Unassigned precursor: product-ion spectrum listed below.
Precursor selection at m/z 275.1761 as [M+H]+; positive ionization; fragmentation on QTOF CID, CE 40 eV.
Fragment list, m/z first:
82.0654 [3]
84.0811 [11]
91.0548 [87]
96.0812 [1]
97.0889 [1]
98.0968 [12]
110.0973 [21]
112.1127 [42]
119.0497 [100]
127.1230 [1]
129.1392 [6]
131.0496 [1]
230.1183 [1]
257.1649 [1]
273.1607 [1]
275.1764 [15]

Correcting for [M+H]+, the parent compound comes out at 275.1761 - 1.0073 = 274.1688 Da.
Formula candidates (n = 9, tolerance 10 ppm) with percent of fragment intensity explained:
C9H22N8S 0.0 ppm, 63%
C13H23FN2O3 -1.6 ppm, 34%
C16H22N2O2 +2.5 ppm, 99%
C11H23ClN6 +5.7 ppm, 34%
C9H19FN8O +8.2 ppm, 64%
The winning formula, C16H22N2O2, shows a +2.5 ppm deviation and RDBE 7.
What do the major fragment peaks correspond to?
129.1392 C7H17N2+, loss of C9H6O2
119.0497 C8H7O+, loss of C8H16N2O
112.1127 C7H14N+, loss of C9H9NO2
110.0973 C7H12N+, loss of C9H11NO2
98.0968 C6H12N+, loss of C10H11NO2
91.0548 C7H7+, loss of C9H16N2O2; benzyl/tropylium
84.0811 C5H10N+, loss of C11H13NO2
Cleaved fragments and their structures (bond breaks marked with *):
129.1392 *NCC1CCN(CC)C1
119.0497 *C1COc2ccccc21
112.1127 *CC1CCN(CC)C1
110.0973 *CC1CCN(CC)C1
Confirmed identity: N-[(1-ethylpyrrolidin-3-yl)methyl]-2,3-dihydro-1-benzofuran-3-carboxamide, C16H22N2O2, CCN1CCC(CNC(=O)C2COc3ccccc32)C1
